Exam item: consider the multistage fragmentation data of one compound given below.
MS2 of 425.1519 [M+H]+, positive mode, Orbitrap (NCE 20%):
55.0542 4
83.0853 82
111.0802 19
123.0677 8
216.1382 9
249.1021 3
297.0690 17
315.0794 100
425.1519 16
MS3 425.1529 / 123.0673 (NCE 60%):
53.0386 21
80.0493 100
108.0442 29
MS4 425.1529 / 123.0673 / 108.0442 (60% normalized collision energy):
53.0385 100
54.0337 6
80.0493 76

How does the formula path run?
C23H25N2O4S+, minus C16H16NO3S gives C7H9NO+, minus CH3 gives C6H6NO+
What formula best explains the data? C23H24N2O4S
Suggested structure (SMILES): COc1ccc(N(C(=O)C2CCCCC2)S(=O)(=O)c2cccc3cccnc23)cc1
